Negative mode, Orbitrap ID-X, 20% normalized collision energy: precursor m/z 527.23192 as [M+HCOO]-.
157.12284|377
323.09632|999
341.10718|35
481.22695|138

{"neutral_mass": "482.2363", "formula": "C21H38O12", "fragments": "481.22695 C21H37O12-; 341.10718 C12H21O11-; 323.09632 C12H19O10-; 157.12284 C9H17O2-", "class": "Lipids and lipid-like molecules > Saccharolipids", "groups": "ester, alcohol, glycoside", "smiles": "CC(C)CCCCCC(=O)OCC1OC(OC2OC(CO)C(O)C(O)C2O)C(O)C(O)C1O"}
